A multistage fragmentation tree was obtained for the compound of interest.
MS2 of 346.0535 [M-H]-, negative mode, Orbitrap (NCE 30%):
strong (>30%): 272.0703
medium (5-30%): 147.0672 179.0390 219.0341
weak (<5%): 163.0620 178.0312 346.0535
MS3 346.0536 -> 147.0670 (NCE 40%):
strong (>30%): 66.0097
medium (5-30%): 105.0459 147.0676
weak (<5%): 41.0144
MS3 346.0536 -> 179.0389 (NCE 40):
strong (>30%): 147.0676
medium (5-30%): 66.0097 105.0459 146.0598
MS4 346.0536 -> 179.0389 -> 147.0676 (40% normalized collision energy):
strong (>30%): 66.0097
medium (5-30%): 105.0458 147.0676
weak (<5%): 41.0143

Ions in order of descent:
C15H13ClN5OS- -(C8H6ClNOS)-> C7H7N4-
formula: C15H14ClN5OS
smiles: Cc1cc(C)n2nc(SCC(=O)Nc3ccc(Cl)cc3)nc2n1
